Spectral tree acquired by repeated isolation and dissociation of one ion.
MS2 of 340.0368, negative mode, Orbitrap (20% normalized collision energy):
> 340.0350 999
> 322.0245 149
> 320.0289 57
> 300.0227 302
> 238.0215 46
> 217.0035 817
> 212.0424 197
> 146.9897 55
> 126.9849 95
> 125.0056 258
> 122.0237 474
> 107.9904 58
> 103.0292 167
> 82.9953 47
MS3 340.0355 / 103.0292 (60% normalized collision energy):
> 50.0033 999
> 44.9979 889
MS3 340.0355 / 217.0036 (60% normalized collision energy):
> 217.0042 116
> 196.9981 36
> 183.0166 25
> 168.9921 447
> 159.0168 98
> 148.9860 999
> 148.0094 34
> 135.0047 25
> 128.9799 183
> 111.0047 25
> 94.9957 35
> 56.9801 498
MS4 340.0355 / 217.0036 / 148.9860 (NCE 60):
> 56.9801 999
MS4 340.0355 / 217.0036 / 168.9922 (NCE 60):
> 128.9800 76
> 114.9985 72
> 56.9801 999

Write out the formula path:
C14H9F3N3O2S-, minus C8H6F3NO2S gives C6H3N2-
C14H9F3N3O2S-, minus C6H5NO2 gives C8H4F3N2S-, minus FHN2 gives C8H3F2S-
1. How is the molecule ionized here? [M-H]-
2. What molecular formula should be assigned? C14H10F3N3O2S
3. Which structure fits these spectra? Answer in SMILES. O=C(NN=C(CC(=O)c1cccs1)C(F)(F)F)c1cccnc1
